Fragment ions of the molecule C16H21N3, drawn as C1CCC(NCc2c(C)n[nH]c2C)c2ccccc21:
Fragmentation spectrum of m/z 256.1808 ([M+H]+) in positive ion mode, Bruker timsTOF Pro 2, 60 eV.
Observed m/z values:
82.065	35
91.055	999
97.076	20
103.055	34
109.076	269
115.054	173
116.063	207
127.055	31
128.063	66
129.070	107
131.086	206
